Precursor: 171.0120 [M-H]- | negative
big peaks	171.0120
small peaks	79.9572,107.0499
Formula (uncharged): C7H8O3S. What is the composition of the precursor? C7H7O3S-. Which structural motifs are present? sulfonic acid, benzene ring. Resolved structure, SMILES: Cc1ccc(S(=O)(=O)O)cc1. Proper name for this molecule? P-toluenesulfonic acid. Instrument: Orbitrap ID-X. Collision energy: NCE 20.
